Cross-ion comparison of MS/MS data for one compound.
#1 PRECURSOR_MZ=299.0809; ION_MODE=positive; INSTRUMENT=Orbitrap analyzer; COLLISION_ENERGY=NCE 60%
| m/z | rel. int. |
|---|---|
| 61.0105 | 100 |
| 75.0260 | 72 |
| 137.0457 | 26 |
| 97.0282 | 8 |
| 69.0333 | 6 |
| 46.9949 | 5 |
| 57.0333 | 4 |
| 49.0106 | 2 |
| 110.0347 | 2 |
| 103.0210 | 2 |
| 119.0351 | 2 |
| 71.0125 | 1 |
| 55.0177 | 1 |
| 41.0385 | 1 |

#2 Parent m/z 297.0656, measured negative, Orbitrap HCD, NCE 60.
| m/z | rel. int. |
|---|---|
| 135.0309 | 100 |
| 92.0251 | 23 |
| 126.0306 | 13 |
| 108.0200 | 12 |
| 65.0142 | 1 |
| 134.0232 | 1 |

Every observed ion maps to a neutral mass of 298.0736 from 299.0809 as [M+H]+; 298.0729 from 297.0656 as [M-H]-.
formula	C11H14N4O4S
fragments	from the [M-H]- precursor, 135.0309 C5H3N4O-
class	5-deoxy-5-thionucleosides
smiles	n1cn(C2OC(CSC)C(O)C2O)c2[nH]cnc(=O)c12
name	5'-Methylthioinosine
